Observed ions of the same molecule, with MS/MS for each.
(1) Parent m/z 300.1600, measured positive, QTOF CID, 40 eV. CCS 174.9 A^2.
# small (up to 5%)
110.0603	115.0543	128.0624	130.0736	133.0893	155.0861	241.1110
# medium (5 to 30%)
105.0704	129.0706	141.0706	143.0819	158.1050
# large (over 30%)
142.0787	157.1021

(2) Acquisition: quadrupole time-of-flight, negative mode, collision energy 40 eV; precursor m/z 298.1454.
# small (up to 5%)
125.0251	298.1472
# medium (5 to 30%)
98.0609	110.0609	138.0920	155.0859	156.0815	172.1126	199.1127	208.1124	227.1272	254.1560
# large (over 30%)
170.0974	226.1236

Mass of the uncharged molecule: 299.1527 from 300.1600 as [M+H]+; 299.1527 from 298.1454 as [M-H]-.
1. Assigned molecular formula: C18H21NO3
2. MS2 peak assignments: from the [M-H]- precursor, 226.1236 C15H16NO-, 199.1127 C14H15O-, 172.1126 C12H14N-, 170.0974 C12H12N-, 138.0920 C8H12NO-
3. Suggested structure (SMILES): Cc1ccc(C23CC2CN(C(=O)C2CCC2C(=O)O)C3)cc1
4. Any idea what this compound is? rac-(1R,2S)-2-[1-(4-methylphenyl)-3-azabicyclo[3.1.0]hexane-3-carbonyl]cyclobutane-1-carboxylic acid
